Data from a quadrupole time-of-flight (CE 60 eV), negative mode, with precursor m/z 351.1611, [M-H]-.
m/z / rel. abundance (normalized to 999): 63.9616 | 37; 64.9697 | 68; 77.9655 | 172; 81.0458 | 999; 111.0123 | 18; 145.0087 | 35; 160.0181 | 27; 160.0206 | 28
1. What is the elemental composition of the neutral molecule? C15H24N6O2S
2. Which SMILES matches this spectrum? CN1CCCC(CNS(=O)(=O)c2cnn(C)c2)C1c1ccnn1C
3. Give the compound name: 1-methyl-N-{[(2R,3S)-1-methyl-2-(1-methyl-1H-pyrazol-5-yl)piperidin-3-yl]methyl}-1H-pyrazole-4-sulfonamide
